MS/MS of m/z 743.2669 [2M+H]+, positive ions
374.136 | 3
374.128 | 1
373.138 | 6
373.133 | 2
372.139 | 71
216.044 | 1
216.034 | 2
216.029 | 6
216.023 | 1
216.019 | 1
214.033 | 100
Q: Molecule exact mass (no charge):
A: 371.1304
Q: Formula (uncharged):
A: C19H21N3O3S
Q: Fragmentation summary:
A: 214.033 C12H8NOS+
Q: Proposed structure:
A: O=C(CCNCc1ccc(-c2nc3ccccc3s2)o1)N1CCOCC1
Q: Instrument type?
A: Bruker timsTOF Pro 2
Q: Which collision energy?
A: 20/40/60 eV combined
Q: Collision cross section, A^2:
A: 261.0
